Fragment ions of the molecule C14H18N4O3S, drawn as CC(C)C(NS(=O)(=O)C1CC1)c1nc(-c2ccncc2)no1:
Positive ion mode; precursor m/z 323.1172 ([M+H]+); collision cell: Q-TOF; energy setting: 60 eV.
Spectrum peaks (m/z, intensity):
above 30% of base peak	105.0454 [C6H5N2+]	121.0403 [C6H5N2O+]
5-30%	175.0623 [C8H7N4O+]
below 5%	78.0348 [C5H4N+]	79.0418 [C5H5N+]	120.0565 [C6H6N3+]
